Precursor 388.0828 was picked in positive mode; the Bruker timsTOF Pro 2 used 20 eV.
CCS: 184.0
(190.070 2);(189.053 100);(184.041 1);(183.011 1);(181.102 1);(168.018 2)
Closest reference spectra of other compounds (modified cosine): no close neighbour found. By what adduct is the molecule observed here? [M+H]+. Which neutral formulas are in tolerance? C9H18ClF4N5O3S (+0.1 ppm), C17H16F3NO4S (+0.8 ppm), C11H19Cl2F4N3O3 (+4.0 ppm); 165 CHNOPSFCl formulas within 10 ppm. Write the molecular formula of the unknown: C17H16F3NO4S. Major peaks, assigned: 189.053 C9H8F3O+. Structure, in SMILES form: CS(=O)(=O)c1ccccc1C(=O)NCc1ccc(OCC(F)(F)F)cc1.
